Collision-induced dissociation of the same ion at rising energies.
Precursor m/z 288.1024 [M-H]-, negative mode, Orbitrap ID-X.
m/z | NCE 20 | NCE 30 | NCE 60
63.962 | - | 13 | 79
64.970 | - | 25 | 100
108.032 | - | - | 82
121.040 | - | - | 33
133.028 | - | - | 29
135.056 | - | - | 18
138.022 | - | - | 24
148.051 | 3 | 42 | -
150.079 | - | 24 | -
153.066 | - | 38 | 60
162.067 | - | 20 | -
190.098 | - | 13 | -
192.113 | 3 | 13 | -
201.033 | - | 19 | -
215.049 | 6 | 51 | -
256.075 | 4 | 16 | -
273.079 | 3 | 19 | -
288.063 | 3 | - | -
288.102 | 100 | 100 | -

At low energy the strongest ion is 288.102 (C11H18N3O4S-), but at high energy 64.970 (HO2S-) outgrows it.
{"fragments": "273.079 C10H15N3O4S-; 256.075 C10H14N3O3S-; 215.049 C8H11N2O3S-; 201.033 C7H9N2O3S-; 150.079 C8H10N2O-; 135.056 C7H7N2O-; 121.040 C6H5N2O-; 64.970 HO2S-", "formula": "C11H19N3O4S", "smiles": "S(=O)(=O)(NCC)c1cc(OC)ncc1NCCOC"}
